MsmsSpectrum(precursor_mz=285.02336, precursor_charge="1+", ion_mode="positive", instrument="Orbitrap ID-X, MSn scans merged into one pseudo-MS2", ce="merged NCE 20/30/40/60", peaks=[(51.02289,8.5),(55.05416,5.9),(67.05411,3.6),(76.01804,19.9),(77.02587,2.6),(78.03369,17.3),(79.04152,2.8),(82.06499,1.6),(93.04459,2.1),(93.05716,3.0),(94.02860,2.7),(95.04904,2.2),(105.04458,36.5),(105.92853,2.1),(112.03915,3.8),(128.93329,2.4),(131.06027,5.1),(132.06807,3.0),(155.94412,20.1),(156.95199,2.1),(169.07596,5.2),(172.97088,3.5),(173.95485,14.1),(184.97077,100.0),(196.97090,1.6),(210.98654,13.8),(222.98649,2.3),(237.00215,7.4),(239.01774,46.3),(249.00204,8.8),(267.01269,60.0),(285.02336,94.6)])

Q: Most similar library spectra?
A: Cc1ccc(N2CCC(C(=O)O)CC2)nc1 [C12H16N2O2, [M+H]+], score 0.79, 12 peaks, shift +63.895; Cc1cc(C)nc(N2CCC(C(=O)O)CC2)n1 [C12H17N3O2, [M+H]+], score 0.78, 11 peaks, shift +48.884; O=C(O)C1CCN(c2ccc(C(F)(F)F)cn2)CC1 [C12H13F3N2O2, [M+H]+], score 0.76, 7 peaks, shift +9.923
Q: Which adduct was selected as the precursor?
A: [M+H]+
Q: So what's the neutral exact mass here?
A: 284.0160
Q: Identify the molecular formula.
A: C11H13BrN2O2
Q: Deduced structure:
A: O=C(O)C1CCN(c2cccc(Br)n2)CC1
